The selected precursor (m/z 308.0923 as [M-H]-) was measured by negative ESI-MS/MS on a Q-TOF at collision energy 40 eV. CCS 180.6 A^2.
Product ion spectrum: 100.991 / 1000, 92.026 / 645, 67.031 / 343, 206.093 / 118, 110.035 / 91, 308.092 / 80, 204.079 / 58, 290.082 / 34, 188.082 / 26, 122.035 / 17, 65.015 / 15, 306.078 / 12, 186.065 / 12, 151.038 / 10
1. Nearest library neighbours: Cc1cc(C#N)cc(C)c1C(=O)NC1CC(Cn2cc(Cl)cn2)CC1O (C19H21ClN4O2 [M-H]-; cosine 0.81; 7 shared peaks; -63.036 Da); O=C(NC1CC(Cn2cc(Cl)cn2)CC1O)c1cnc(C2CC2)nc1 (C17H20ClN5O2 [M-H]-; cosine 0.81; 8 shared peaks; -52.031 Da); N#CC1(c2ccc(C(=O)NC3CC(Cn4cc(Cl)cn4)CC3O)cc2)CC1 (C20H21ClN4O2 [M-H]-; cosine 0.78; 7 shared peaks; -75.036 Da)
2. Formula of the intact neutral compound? C13H16ClN5O2
3. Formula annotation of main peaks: 206.093 C10H12N3O2-, 110.035 C4H4N3O-, 100.991 C3H2ClN2-, 92.026 C4H2N3-, 67.031 C3H3N2-
4. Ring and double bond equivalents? 8
5. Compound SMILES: O=C(NC1CC(Cn2cc(Cl)cn2)CC1O)c1cn[nH]c1
